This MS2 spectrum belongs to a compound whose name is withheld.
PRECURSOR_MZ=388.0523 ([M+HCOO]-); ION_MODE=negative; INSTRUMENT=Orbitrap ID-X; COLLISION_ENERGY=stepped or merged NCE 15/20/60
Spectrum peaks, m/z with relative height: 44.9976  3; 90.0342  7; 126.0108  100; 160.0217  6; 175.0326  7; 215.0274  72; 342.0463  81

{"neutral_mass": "343.0546", "formula": "C17H14ClN3OS", "rdbe": "12", "smiles": "O=C(NCc1ccnc(-c2cccs2)c1)Nc1ccccc1Cl"}
